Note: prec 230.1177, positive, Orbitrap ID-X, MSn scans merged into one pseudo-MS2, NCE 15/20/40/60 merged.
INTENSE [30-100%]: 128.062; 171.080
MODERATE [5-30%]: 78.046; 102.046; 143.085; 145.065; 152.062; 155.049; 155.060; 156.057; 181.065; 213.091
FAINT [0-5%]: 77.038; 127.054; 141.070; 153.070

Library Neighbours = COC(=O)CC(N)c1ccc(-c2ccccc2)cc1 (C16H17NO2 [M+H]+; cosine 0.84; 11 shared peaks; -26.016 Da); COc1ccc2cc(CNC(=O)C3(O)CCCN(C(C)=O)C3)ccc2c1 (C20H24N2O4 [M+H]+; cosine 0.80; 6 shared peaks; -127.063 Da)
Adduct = [M+H]+
Formula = C14H15NO2
Fragments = 213.091 C14H13O2+, 171.080 C12H11O+, 128.062 C10H8+
Smiles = COC(=O)CC(N)c1cccc2ccccc12
